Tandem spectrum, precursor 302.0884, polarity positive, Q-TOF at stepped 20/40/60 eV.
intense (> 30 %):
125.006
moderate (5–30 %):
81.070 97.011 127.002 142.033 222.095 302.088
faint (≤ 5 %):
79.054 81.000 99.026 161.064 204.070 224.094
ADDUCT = [M+H]+
NEUTRAL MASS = 301.0806
PRECURSOR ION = C13H20NO3S2+
FRAGMENTS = 222.095 C12H16NOS+, 142.033 C6H8NOS+, 125.006 C6H5OS+, 97.011 C5H5S+, 81.070 C6H9+
FORMULA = C13H19NO3S2
RDBE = 5
GROUPS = amide, thiophene
SMILES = Cc1ccc(C(=O)NC2CCCC(S(C)(=O)=O)C2)s1
